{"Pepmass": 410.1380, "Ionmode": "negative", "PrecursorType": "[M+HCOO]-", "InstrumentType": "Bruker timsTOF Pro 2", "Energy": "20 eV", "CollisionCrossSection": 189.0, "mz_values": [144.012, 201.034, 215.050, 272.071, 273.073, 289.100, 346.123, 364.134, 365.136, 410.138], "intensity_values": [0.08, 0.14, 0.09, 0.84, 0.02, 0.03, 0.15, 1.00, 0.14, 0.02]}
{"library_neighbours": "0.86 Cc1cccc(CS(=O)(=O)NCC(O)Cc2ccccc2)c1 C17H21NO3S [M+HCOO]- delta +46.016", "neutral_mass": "365.1409", "formula": "C17H23N3O4S", "neutral_losses": "CH2O2 (formic acid from the adduct) to 364.134", "rdbe": "8", "smiles": "c1(CC(O)CN(C)S(=O)(=O)c2cc(C(=O)NC)n(C)c2)ccccc1"}
